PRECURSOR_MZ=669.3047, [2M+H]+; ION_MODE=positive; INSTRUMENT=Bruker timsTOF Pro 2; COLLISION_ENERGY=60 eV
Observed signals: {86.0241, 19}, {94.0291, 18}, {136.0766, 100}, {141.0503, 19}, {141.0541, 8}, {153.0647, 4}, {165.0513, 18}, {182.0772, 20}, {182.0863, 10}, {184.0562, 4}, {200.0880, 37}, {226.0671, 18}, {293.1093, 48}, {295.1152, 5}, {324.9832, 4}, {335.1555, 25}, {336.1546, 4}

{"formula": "C18H20F2N2O2", "fragments": "293.1093 C15H15F2N2O2+; 200.0880 C10H12F2NO+; 182.0772 C10H10F2N+; 141.0503 C8H7F2+; 86.0241 C3H4NO2+", "smiles": "CC(C)n1cccc1C(=O)N1CC(O)CC1c1cc(F)ccc1F"}
